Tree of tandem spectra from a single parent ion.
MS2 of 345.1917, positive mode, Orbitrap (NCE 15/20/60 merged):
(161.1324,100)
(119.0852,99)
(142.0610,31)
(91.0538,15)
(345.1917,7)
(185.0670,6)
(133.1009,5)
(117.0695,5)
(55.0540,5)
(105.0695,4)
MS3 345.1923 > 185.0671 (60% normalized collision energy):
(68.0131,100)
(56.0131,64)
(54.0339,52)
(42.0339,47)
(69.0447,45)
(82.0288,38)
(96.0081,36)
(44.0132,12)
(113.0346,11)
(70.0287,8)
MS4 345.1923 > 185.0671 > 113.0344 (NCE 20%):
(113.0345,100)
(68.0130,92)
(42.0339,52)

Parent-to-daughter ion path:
C18H25N4O3+ -(C12H16)-> C6H9N4O3+ -(C2H4N2O)-> C4H5N2O2+
ADDUCT: [M+H]+
FORMULA: C18H24N4O3
SMILES: CCc1ccc(C(NC(=O)N2CC3(C2)NC(=O)NC3=O)C(C)C)cc1
